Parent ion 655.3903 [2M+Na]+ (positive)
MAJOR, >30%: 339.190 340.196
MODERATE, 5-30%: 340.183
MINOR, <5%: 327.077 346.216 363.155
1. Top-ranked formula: C16H24N6O
2. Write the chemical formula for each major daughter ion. 339.190 C16H24N6NaO+
3. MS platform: Bruker timsTOF Pro 2
4. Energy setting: 40 eV
5. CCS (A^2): 252.0
